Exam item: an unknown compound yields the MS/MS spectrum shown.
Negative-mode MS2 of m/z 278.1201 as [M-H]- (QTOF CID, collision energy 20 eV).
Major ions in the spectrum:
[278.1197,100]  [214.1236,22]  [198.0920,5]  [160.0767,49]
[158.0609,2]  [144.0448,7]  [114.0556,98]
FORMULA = C15H18FNO3
SMILES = C1C(C(=O)O)CCN1C(=O)CC(C)c1ccccc1F
NAME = 1-[3-(2-fluorophenyl)butanoyl]pyrrolidine-3-carboxylic acid
